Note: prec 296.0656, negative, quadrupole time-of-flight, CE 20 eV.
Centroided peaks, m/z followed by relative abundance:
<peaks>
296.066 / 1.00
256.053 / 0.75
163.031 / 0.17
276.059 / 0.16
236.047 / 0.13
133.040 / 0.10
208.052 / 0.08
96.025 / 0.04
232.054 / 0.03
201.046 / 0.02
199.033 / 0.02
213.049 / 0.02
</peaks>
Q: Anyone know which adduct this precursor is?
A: [M-H]-
Q: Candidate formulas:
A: C13H10F3N3O2 (+1.2 ppm), C10H14ClF6N (+3.3 ppm), C8H11ClF3N7 (+4.1 ppm), C10H17ClFN3O2S (+5.0 ppm); 44 CHNOPSFCl formulas within 10 ppm
Q: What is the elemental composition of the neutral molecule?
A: C13H10F3N3O2
Q: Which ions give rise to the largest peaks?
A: 276.059 C13H8F2N3O2-; 256.053 C13H7FN3O2-; 236.047 C13H6N3O2-; 232.054 C11H7FN3O2-; 208.052 C12H6N3O-; 163.031 C8H4FN2O-; 133.040 C7H5N2O-; 96.025 C5H3FN-
Q: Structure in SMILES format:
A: O=C(Nc1cccc(OCC(F)F)n1)c1cncc(F)c1
